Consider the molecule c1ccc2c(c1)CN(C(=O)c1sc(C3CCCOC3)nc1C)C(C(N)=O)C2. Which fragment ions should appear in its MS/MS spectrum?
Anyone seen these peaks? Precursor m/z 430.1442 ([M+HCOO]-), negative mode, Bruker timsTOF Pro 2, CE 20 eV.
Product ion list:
182.0645 / 26, 201.0667 / 100, 384.1380 / 12
CCS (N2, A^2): 201.2
